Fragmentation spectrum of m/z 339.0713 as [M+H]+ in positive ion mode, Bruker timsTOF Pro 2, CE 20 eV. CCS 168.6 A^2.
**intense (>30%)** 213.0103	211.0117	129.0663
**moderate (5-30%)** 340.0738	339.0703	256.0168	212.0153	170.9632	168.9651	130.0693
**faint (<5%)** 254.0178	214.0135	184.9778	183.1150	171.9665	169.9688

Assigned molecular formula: C15H19BrN2O2. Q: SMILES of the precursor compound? CC(C)(CNC(=O)C(=O)NC1CC1)c1ccc(Br)cc1.
